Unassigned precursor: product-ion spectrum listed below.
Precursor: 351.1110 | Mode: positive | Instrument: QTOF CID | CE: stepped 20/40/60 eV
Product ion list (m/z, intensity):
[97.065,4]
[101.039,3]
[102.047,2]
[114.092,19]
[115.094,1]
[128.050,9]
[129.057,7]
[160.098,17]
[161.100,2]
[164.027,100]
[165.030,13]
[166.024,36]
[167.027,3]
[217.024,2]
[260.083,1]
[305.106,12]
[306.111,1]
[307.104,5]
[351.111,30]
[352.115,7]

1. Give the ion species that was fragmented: [M+H]+
2. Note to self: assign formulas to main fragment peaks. 305.106 C16H18ClN2O2+; 164.027 C9H7ClN+; 160.098 C7H14NO3+; 128.050 C9H6N+; 114.092 C6H12NO+
3. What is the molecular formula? C17H19ClN2O4
4. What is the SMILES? O=C(Cc1c[nH]c2ccc(Cl)cc12)NC(C(=O)O)C1CCCOC1
5. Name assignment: 2-[2-(5-chloro-1H-indol-3-yl)acetamido]-2-(oxan-3-yl)acetic acid
